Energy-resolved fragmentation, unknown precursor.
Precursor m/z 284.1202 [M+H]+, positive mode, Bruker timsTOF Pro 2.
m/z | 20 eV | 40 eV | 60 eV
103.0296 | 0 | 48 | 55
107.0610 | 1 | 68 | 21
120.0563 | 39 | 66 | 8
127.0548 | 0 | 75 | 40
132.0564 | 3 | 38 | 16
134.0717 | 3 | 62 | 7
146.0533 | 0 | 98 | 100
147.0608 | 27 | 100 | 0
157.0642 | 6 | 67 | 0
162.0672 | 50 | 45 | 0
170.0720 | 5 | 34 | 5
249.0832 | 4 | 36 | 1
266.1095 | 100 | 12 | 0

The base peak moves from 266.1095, C16H13FN3+, at the lowest energy to 146.0533, C10H7F+, at the highest.
1. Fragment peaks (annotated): 266.1095 C16H13FN3+, 249.0832 C16H10FN2+, 162.0672 C8H8N3O+, 147.0608 C10H8F+, 146.0533 C10H7F+, 134.0717 C7H8N3+, 127.0548 C10H7+, 103.0296 C6H3N2+
2. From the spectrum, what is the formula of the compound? C16H14FN3O
3. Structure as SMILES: c1(F)ccc(C2CC(O)CN2c2ncccc2C#N)cc1
